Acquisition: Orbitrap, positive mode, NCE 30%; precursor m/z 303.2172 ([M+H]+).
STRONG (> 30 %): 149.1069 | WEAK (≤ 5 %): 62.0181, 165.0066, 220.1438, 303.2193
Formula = C17H26N4O
Fragments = 149.1069 C9H13N2+
Smiles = C1(Nc2ncnc3c2CCCC3)CCN(C2CCOCC2)C1
